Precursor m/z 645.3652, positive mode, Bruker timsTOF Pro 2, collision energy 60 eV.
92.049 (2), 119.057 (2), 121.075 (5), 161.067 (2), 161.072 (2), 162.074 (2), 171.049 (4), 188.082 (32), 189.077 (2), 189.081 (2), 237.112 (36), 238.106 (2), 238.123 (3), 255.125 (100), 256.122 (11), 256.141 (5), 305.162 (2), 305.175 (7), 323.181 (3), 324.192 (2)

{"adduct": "[2M+H]+", "formula": "C19H22N4O", "fragments": "305.175 C19H21N4+; 255.125 C14H15N4O+; 237.112 C14H13N4+", "name": "N-[3-(cyclopentylamino)phenyl]-2-cyclopropylpyrimidine-4-carboxamide", "smiles": "n1ccc(C(=O)Nc2cccc(NC3CCCC3)c2)nc1C1CC1"}
